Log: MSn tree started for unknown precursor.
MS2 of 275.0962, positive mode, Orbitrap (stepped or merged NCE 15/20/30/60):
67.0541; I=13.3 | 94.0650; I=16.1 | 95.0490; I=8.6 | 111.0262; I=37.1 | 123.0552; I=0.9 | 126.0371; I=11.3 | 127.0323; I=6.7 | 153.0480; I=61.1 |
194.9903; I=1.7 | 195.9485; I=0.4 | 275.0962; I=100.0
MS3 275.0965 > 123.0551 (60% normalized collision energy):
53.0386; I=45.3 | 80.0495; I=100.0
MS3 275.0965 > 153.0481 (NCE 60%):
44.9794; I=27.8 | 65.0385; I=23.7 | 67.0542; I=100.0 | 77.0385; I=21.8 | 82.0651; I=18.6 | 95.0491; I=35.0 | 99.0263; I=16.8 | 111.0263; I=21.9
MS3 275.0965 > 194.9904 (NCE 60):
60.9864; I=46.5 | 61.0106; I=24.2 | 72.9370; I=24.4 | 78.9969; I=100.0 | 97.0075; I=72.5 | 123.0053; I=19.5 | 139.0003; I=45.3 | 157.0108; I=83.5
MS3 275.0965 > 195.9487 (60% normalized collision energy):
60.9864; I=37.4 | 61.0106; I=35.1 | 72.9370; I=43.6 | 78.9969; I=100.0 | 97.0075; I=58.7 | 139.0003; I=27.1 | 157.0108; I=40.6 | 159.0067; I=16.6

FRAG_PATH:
C13H15N4OS+ -(C7H8N2S)-> C6H7N2O+
C13H15N4OS+ -(C6H6N2O)-> C7H9N2S+
Precursor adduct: [M+H]+. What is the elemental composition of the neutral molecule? C13H14N4OS. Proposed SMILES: Nc1nc2c(s1)CC(NC(=O)c1ccncc1)CC2.
